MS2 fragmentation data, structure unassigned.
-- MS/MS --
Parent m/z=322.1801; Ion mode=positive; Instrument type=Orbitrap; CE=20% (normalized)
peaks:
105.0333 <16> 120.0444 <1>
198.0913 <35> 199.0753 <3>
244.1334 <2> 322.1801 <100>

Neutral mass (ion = [M+H]+): 322.1801 - 1.0073 = 321.1728 Da.
There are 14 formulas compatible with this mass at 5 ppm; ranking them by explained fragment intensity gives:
C21H23NO2 -0.2 ppm, 100%
C14H20FN7O +4.6 ppm, 92%
C11H21F2N7O2 +1.1 ppm, 70%
Discriminating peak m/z 199.0753: C21H23NO2 explains as C13H11O2+; C14H20FN7O has no candidate.
We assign C21H23NO2, which fits the MS/MS peaks best (-0.2 ppm; RDBE = 11).
My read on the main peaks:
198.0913 C13H12NO+, loss of C8H12O
105.0333 C7H5O+, loss of C14H19NO; benzoyl
Confirmed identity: N-(4-benzoylphenyl)-3-cyclopentylpropanamide, C21H23NO2, O=C(CCC1CCCC1)Nc1ccc(C(=O)c2ccccc2)cc1
